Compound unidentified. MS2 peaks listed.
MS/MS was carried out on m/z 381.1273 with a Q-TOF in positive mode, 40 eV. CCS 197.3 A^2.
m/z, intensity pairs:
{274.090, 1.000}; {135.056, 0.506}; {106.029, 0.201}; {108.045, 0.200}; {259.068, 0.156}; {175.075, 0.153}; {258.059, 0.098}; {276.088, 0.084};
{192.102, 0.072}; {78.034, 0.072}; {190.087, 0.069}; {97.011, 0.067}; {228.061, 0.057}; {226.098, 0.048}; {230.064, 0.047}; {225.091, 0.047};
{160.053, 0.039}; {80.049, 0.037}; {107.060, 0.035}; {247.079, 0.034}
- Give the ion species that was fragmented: [M+H]+
- Note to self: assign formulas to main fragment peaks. 274.090 C15H16NO2S+; 259.068 C14H13NO2S+; 135.056 C7H7N2O+; 108.045 C6H6NO+; 106.029 C6H4NO+
- Anyone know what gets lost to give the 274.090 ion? C6H5NO
- Elemental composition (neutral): C21H20N2O3S
- RDBE: 13
- Which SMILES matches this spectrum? c1(C2c3cc(OC)c(OC)cc3CCN2C(=O)c2cccnc2)cccs1
- Substance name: 6,7-dimethoxy-2-(pyridine-3-carbonyl)-1-(thiophen-2-yl)-1,2,3,4-tetrahydroisoquinoline
